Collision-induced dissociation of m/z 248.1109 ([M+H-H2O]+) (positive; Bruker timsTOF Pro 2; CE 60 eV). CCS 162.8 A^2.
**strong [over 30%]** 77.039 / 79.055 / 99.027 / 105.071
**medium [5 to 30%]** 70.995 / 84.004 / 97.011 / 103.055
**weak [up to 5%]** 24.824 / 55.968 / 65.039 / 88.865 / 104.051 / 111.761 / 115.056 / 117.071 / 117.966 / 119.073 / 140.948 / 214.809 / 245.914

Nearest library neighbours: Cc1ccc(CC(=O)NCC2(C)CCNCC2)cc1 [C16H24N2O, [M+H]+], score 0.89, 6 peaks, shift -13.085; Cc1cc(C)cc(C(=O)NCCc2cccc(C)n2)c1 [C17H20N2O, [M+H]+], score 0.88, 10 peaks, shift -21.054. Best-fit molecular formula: C14H19NO2S. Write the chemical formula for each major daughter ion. 105.071 C8H9+; 99.027 C5H7S+; 79.055 C6H7+; 77.039 C6H5+; 70.995 C3H3S+. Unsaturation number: 6. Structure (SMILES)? Cc1ccc(CC(=O)NCC2(O)CCSC2)cc1.
